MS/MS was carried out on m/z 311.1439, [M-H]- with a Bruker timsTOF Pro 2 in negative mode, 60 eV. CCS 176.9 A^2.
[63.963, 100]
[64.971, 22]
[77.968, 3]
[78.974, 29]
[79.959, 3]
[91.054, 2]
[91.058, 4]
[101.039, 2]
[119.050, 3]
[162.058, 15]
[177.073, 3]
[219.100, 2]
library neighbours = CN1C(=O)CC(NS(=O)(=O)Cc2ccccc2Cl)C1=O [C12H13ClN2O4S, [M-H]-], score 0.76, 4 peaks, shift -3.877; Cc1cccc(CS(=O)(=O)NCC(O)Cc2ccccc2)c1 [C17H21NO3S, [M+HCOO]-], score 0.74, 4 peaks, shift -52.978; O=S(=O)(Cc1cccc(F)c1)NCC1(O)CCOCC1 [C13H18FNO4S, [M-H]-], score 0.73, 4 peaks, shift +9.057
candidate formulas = C15H24N2O3S (+1.3 ppm), C12H25FN2O4S (-2.3 ppm), C17H25ClO3 (+6.3 ppm); 36 CHNOPSFCl formulas within 10 ppm
formula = C15H24N2O3S
smiles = CC1CCCN(S(=O)(=O)NCC(O)Cc2ccccc2)C1
